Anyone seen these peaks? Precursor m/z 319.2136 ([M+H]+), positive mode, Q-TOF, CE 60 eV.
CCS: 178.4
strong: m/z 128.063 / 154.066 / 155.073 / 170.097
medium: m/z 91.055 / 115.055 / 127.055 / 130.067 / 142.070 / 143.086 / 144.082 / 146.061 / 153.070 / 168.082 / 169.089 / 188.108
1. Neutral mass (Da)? 318.2056
2. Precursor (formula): C17H27N4O2+
3. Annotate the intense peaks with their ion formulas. 170.097 C12H12N+, 155.073 C11H9N+, 154.066 C11H8N+
4. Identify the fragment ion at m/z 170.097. C12H12N+
5. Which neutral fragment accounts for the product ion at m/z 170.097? C5H15N3O2
6. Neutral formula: C17H26N4O2
7. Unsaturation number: 7
8. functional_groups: amide, aniline nitrogen, urea, benzene ring, pyrrolidine
9. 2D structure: Cc1ccc(N2CCCC2)c(C(=O)NCCNC(=O)N(C)C)c1
10. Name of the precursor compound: N-{2-[(dimethylcarbamoyl)amino]ethyl}-5-methyl-2-(pyrrolidin-1-yl)benzamide
